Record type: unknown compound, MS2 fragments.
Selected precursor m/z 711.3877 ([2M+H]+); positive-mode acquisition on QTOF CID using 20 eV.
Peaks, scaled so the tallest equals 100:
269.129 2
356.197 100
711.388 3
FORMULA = C20H25N3O3
NAME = 2-methyl-3-(morpholine-4-carbonyl)-N-[(4,5,6,7-tetrahydro-1,2-benzoxazol-3-yl)methyl]aniline
SMILES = Cc1c(NCc2noc3c2CCCC3)cccc1C(=O)N1CCOCC1
